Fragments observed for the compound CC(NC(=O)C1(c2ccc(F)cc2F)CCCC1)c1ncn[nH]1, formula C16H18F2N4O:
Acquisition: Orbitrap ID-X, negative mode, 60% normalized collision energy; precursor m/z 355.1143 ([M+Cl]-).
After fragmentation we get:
large (> 30 %)	204.0831 [C12H11FNO-]
medium (5–30 %)	177.0721 [C11H10FO-]; 94.0407 [C4H4N3-]
small (≤ 5 %)	150.0359 [C8H5FNO-]
